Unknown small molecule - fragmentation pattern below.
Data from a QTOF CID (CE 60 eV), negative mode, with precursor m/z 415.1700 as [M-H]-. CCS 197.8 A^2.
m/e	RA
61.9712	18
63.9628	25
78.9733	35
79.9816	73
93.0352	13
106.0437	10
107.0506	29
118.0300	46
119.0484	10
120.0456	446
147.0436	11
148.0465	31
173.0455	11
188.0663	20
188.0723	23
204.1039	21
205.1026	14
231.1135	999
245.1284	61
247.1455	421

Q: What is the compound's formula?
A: C22H28N2O4S
Q: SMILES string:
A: COc1ccc(CNC(=O)C2CCN(S(=O)(=O)Cc3ccccc3C)CC2)cc1
Q: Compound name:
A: N-(4-methoxybenzyl)-1-[(2-methylbenzyl)sulfonyl]piperidine-4-carboxamide
